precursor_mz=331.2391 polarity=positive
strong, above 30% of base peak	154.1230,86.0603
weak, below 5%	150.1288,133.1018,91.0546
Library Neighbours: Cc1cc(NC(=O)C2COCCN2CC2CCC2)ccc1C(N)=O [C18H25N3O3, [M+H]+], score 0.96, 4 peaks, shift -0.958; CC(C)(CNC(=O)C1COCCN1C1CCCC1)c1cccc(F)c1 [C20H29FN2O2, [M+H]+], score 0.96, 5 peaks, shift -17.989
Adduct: [M+H]+
Neutral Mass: 330.2307
Formula: C20H30N2O2
Smiles: c1ccc(C(C)(C)CNC(=O)C2COCCN2C2CCCC2)cc1
Instrument: Bruker timsTOF Pro 2
Collision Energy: 40 eV
